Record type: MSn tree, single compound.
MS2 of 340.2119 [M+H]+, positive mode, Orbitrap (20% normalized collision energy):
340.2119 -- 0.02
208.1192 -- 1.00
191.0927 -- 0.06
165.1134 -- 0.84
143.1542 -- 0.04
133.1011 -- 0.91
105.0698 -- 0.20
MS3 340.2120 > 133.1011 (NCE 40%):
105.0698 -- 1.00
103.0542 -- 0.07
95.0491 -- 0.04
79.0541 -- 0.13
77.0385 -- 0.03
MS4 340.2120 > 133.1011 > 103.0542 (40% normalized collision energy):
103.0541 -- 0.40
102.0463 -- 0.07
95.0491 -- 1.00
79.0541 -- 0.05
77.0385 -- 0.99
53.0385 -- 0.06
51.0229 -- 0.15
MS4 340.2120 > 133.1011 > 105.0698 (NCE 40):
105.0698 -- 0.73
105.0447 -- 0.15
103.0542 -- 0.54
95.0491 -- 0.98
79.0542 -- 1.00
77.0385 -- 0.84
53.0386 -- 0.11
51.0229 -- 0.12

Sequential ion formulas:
C19H26N5O+ -(C9H13N5O)-> C10H13+ -(C2H6)-> C8H7+
C19H26N5O+ -(C9H13N5O)-> C10H13+ -(C2H4)-> C8H9+
{"formula": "C19H25N5O", "smiles": "N(C(=O)N1CCN(c2cccnn2)CC1)C(CC)c1ccc(C)cc1"}
